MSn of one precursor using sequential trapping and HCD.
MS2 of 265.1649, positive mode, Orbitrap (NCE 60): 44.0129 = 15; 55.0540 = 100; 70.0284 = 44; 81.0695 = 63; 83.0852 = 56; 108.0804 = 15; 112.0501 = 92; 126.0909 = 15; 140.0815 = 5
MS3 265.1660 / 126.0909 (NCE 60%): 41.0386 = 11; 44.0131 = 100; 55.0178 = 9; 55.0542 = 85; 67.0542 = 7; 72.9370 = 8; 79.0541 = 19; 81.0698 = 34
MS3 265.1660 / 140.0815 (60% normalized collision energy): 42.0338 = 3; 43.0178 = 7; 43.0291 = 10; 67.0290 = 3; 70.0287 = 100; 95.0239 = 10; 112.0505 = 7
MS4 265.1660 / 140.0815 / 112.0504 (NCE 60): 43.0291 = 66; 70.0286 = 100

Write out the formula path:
C13H21N4O2+, minus C6H9N3O gives C7H12NO+
C13H21N4O2+, minus C7H11NO gives C6H10N3O+, minus C2H4 gives C4H6N3O+
1. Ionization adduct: [M+H]+
2. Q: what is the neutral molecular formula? C13H20N4O2
3. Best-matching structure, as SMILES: CCOc1ccnc(NC2CCC(C(N)=O)CC2)n1
